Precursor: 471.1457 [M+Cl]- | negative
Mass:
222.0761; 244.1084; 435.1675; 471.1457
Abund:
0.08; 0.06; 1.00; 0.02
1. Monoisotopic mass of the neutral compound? 436.1747
2. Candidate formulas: C12H27ClF2N8O5 (+0.5 ppm), C13H31ClFN6O5P (-0.7 ppm), C13H31ClF2N8S2 (-1.5 ppm), C23H24N4O5 (+3.7 ppm); 98 CHNOPSFCl formulas within 5 ppm
3. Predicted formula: C23H24N4O5
4. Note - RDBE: 14
5. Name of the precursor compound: ETHYL 3-(2-{3-[2-(METHYLCARBAMOYL)ETHYL]-2-OXO-1,2-DIHYDROQUINOXALIN-1-YL}ACETAMIDO)BENZOATE
6. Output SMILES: CCOC(=O)c1cccc(NC(=O)Cn2c(=O)c(CCC(=O)NC)nc3ccccc32)c1
7. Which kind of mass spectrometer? Orbitrap ID-X
8. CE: NCE 15%
